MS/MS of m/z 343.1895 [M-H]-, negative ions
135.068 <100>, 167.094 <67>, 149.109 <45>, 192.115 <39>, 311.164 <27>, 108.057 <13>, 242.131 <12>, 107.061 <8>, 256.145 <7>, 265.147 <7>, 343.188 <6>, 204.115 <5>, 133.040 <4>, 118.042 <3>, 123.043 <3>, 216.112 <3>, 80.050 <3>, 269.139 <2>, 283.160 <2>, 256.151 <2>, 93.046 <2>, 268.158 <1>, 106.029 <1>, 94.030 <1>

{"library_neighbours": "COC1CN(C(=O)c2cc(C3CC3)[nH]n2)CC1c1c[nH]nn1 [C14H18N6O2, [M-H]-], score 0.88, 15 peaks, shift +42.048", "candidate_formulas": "C14H25FN6O3 (-1.3 ppm), C16H28F4O3 (-2.0 ppm), C17H24N6O2 (+2.0 ppm), C22H26F2O (+4.7 ppm); 39 CHNOPSFCl formulas within 10 ppm", "formula": "C17H24N6O2", "fragments": "167.094 C7H11N4O-, 149.109 C9H13N2-, 135.068 C6H7N4-", "smiles": "COC1CN(C(=O)c2cc(C3CCCCC3)n[nH]2)CC1c1c[nH]nn1", "instrument": "Bruker timsTOF Pro 2", "collision_energy": "40 eV", "ccs": "192.1"}
